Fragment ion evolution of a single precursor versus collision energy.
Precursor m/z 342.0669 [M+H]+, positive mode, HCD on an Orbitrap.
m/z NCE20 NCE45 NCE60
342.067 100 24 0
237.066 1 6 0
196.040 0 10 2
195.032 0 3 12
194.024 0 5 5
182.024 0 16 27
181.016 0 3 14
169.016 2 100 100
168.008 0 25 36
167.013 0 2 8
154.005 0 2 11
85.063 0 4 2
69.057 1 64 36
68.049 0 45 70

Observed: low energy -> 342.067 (C14H17ClN3O3S+) base peak; high energy -> 169.016 (C7H6ClN2O+) base peak.
Q: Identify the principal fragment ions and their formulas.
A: 195.032 C9H8ClN2O+, 181.016 C8H6ClN2O+, 169.016 C7H6ClN2O+, 154.005 C7H5ClNO+, 69.057 C4H7N+, 68.049 C4H6N+
Q: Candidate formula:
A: C14H16ClN3O3S
Q: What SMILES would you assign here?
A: C1CN(c2nc3cc(Cl)ccc3o2)CCN1S(=O)(=O)C1CC1
Q: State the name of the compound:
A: 5-chloro-2-[4-(cyclopropanesulfonyl)piperazin-1-yl]-1,3-benzoxazole
